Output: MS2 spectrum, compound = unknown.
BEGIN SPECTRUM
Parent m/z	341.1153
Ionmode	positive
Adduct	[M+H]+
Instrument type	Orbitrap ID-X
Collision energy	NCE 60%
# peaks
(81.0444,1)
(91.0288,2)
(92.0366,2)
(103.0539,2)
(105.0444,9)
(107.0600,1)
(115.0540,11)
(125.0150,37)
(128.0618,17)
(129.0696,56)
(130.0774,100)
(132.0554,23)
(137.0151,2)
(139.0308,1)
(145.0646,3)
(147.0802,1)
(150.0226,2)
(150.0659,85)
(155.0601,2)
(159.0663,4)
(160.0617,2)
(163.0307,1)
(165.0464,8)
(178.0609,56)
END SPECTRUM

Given [M+H]+, one obtains M = 341.1153 - 1.0073 = 340.1080 Da.
At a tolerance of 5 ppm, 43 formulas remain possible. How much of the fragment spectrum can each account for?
C16H13FN6O2 -1.1 ppm, 88%
C8H15ClF2N10O -2.0 ppm, 93%
C17H17N4O2P -2.6 ppm, 100%
C18H17ClN4O -3.1 ppm, 100%
C13H14F2N6O3 -4.5 ppm, 91%
Coverage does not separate C18H17ClN4O from C17H17N4O2P; the formula is C18H17ClN4O (-3.1 ppm, RDBE 12).
With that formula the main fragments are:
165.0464 C10H10Cl+, loss of C8H8N4O
159.0663 C8H7N4+, loss of C10H11ClO
132.0554 C7H6N3+, loss of C11H12ClNO
130.0774 C10H10+, loss of C8H8ClN4O
129.0696 C10H9+, loss of C8H9ClN4O
128.0618 C10H8+, loss of C8H10ClN4O
125.0150 C7H6Cl+, loss of C11H12N4O; chlorobenzyl
115.0540 C9H7+, loss of C9H11ClN4O
Which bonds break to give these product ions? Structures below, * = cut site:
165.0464 *C1CC(c2ccc(Cl)cc2)C1
132.0554 *c1ccnc2nc(C)[nH]c12
130.0774 *c1ccc(C2CC(*)C2)cc1
129.0696 *c1ccc(C2CC(*)C2)cc1
The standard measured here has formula C18H17ClN4O and structure Cc1nc2nccc(C(=O)NC3CC(c4ccc(Cl)cc4)C3)c2[nH]1.
